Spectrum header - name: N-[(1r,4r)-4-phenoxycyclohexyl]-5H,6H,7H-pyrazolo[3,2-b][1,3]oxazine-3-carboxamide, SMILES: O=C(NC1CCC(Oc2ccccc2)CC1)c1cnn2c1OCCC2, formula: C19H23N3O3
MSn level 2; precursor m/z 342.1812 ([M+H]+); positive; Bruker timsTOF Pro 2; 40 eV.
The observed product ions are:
79.055: 8 <C6H7+> / 81.070: 31 <C6H9+> / 111.020: 19 <C4H3N2O2+> / 123.020: 64 <C5H3N2O2+> / 125.072: 10 <C6H9N2O+> / 140.046: 14 <C5H6N3O2+> / 151.051: 100 <C7H7N2O2+> / 168.078: 48 <C7H10N3O2+>
